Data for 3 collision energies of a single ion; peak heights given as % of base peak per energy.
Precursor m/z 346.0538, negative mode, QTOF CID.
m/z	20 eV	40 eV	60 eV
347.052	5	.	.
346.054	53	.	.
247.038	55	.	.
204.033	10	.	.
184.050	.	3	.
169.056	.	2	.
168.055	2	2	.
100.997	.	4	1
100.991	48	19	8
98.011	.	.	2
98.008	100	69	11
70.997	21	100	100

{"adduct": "[M-H]-", "formula": "C15H14ClN5OS", "smiles": "Cc1ccc(CNC(=O)c2scnc2C)c(-n2cc(Cl)cn2)n1", "name": "N-{[2-(4-chloro-1H-pyrazol-1-yl)-6-methylpyridin-3-yl]methyl}-4-methyl-1,3-thiazole-5-carboxamide"}
